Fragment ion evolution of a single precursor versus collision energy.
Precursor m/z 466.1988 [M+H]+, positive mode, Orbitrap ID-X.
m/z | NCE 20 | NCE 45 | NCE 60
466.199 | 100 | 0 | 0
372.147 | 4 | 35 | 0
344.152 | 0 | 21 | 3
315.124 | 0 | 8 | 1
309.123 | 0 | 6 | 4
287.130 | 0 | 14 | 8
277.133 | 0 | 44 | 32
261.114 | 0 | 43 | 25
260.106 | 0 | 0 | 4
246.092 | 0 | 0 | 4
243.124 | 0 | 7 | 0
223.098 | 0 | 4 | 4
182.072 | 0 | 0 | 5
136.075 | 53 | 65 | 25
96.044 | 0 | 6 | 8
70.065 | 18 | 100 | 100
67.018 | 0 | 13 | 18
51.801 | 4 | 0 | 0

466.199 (C26H24N7O2+) is most intense at low collision energy but is overtaken by 70.065 (C4H8N+) at high collision energy.
Fragments	372.147 C21H18N5O2+; 344.152 C20H18N5O+; 261.114 C16H13N4+; 136.075 C8H10NO+; 70.065 C4H8N+; 67.018 C4H3O+
Formula	C26H23N7O2
Name	Acalabrutinib
Smiles	CC#CC(=O)N1CCCC1c1nc(-c2ccc(C(=O)Nc3ccccn3)cc2)c2c(N)nccn12
